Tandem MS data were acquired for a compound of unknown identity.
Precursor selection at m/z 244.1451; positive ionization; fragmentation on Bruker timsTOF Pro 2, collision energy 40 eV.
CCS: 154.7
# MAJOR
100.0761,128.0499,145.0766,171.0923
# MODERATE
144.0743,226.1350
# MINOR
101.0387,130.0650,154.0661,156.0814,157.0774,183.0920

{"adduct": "[M+H]+", "formula": "C14H17N3O", "smiles": "CCC(=O)NCCNc1ccc2ccccc2n1"}
